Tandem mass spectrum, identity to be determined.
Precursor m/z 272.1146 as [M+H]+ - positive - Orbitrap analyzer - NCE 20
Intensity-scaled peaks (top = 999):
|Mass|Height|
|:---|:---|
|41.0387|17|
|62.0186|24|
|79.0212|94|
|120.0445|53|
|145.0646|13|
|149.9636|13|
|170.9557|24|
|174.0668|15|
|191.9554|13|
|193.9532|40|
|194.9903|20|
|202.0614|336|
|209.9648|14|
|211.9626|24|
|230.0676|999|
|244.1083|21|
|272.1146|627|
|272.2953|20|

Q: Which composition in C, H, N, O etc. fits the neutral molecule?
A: C13H13N5O2
Q: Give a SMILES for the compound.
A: CCCOc1ccccc1-c1nc2[nH][nH]nc-2c(=O)n1
Q: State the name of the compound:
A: Zaprinast
